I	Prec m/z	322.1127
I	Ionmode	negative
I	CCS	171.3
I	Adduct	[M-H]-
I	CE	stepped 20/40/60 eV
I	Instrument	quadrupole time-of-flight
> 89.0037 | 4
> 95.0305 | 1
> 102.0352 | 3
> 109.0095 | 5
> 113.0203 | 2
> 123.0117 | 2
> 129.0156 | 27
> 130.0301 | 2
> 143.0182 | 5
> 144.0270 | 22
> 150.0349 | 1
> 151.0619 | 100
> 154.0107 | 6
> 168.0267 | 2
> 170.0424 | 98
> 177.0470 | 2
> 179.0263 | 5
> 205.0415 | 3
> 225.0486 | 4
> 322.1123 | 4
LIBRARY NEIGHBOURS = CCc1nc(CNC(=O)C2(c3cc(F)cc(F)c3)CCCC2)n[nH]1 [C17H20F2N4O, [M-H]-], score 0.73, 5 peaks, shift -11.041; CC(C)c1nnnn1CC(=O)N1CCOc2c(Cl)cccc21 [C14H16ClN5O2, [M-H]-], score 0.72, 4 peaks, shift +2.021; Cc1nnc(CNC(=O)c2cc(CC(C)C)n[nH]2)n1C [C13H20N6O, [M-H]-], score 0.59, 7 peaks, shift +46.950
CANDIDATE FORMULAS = C8H21Cl2F2N7 (-1.2 ppm), C14H15F2N5O2 (+1.8 ppm), C10H20F3NO7 (+2.4 ppm), C9H16ClF2N9 (+4.5 ppm), C9H13F4N9 (-9.4 ppm); 43 CHNOPSFCl formulas within 10 ppm
FORMULA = C14H15F2N5O2
FRAGMENTS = 170.0424 C8H6F2NO-; 154.0107 C7H2F2NO-; 151.0619 C6H7N4O-; 144.0270 C6H4F2NO-; 129.0156 C6H3F2O-; 109.0095 C6H2FO-; 89.0037 C6HO-
RDBE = 9
SMILES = CC(C)c1nnnn1CC(=O)N1CCOc2c(F)ccc(F)c21
